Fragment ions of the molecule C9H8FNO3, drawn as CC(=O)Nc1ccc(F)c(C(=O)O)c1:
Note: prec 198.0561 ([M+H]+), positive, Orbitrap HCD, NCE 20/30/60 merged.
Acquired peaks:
+++ (over 30%): 180.0456
++ (5 to 30%): 43.0177, 65.0383, 83.0289, 86.0033, 92.0492, 110.0399, 112.0554, 138.0348, 198.0563
+ (up to 5%): 108.0441, 111.0238, 113.0394, 116.0051, 152.0506
